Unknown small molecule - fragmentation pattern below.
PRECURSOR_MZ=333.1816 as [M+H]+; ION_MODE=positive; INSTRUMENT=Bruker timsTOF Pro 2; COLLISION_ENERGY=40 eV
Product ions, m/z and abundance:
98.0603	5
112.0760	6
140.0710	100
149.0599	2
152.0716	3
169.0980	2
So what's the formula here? C18H24N2O4
What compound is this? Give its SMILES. CC1(C)Cc2cccc(OCCNC(=O)C3CCC(=O)NC3)c2O1
